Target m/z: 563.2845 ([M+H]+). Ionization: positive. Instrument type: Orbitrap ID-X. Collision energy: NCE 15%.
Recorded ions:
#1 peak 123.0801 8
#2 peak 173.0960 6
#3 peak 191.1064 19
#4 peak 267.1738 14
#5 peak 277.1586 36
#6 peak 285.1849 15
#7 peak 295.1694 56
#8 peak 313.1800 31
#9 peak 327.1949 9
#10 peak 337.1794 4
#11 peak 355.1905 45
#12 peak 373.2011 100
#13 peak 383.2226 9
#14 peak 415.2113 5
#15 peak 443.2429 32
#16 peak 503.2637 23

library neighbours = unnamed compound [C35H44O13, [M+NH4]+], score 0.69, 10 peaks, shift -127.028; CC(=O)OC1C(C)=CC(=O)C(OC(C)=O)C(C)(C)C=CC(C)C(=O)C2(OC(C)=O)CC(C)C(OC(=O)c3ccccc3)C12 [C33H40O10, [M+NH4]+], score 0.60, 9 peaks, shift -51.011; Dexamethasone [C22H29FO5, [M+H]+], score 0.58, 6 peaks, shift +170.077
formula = C30H42O10
fragments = 443.2429 C26H35O6+; 373.2011 C22H29O5+; 355.1905 C22H27O4+
smiles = CC1(C)CC2C(C(=O)C3(C)C(OC(C)=O)C4C(OC(=O)CCC)C(C)CC4(OC(C)=O)C(=O)C23C)C1OC(C)=O
